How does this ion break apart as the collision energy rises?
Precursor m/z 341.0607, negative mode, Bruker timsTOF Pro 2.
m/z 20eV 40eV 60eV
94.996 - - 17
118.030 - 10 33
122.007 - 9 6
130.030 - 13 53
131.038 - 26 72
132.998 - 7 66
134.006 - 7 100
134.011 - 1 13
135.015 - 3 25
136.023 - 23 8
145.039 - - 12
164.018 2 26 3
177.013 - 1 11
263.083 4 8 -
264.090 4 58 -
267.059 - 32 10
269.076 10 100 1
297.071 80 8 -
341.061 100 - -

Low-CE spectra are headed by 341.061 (C17H13N2O4S-); high-CE spectra are headed by 134.006 (C7H4NS-).
What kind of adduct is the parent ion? [M-H]-
Which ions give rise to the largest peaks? 297.071 C16H13N2O2S-, 269.076 C15H13N2OS-, 267.059 C15H11N2OS-, 264.090 C16H12N2O2-, 164.018 C8H6NOS-, 145.039 C8H5N2O-, 136.023 C7H6NS-, 135.015 C7H5NS-
Suggest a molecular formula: C17H14N2O4S
Any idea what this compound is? 3-{[(3-oxo-3,4-dihydro-2H-1,4-benzothiazin-6-yl)formamido]methyl}benzoic acid
Annotation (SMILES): O=C1CSc2ccc(C(=O)NCc3cccc(C(=O)O)c3)cc2N1
